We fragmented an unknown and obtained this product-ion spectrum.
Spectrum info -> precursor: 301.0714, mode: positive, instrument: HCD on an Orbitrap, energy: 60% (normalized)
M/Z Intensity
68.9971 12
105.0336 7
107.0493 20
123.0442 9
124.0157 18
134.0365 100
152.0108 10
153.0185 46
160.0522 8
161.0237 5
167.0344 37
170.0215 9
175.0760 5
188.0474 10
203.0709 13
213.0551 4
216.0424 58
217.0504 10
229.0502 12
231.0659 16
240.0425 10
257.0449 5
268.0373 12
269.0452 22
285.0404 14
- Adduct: [M+H]+
- Fragment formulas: 269.0452 C15H9O5+; 153.0185 C7H5O4+; 134.0365 C8H6O2+
- State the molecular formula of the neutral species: C16H12O6
- What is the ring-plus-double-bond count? 11
- What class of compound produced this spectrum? Phenylpropanoids and polyketides > Isoflavonoids > Isoflav-2-enes
- Assigned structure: COc1cc(O)cc2occ(-c3ccc(O)cc3O)c(=O)c12
- What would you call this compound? Barpisoflavone A
